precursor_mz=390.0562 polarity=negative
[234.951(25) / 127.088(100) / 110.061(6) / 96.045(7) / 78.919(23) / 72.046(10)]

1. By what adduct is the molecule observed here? [M-H]-
2. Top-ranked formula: C16H18BrN5O2
3. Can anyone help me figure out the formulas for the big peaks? 127.088 C6H11N2O-, 78.919 Br-, 72.046 C3H6NO-
4. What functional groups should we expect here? amide; urea; benzene ring; pyrazole; aryl bromide
5. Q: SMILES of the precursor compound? CN(C(=O)Nc1cnn(-c2ccccc2Br)c1)C1CC(C(N)=O)C1
6. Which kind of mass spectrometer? Bruker timsTOF Pro 2
7. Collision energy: 40 eV
8. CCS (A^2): 188.1
